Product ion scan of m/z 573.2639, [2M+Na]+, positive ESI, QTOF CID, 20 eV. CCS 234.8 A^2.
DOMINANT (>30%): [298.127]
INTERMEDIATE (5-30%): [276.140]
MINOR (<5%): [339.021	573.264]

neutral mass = 275.1382
formula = C13H17N5O2
rdbe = 8
